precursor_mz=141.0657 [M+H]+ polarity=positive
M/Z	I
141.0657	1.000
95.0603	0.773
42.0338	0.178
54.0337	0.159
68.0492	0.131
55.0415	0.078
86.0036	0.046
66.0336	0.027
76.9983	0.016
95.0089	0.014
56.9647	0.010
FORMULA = C6H8N2O2
FRAGMENTS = 95.0603 C5H7N2+
SMILES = Cn1cc(CC(=O)O)cn1
NAME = 2-(1-methyl-1H-pyrazol-4-yl)acetic acid
INSTRUMENT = Orbitrap ID-X, MSn scans merged into one pseudo-MS2
COLLISION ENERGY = stepped or merged NCE 15/20/30/40/60
